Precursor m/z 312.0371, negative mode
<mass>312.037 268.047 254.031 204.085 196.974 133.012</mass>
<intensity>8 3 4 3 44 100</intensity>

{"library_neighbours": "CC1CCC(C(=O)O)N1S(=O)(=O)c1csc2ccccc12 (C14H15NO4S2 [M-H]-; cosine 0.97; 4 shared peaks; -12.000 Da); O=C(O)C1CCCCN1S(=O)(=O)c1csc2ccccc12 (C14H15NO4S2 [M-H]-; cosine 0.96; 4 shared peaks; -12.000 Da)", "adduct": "[M-H]-", "formula": "C13H15NO4S2", "groups": "carboxylic acid; sulfonamide; benzene ring; thiophene", "smiles": "CCCN(CC(=O)O)S(=O)(=O)c1csc2ccccc12", "instrument": "Bruker timsTOF Pro 2", "collision_energy": "stepped 20/40/60 eV", "ccs": "169.6"}
